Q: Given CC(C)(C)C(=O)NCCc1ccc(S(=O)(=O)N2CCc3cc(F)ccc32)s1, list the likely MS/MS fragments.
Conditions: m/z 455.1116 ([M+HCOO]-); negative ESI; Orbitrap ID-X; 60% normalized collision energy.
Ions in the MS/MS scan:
44.9977 999
64.9698 35
96.0034 27
100.0763 51
136.0562 161
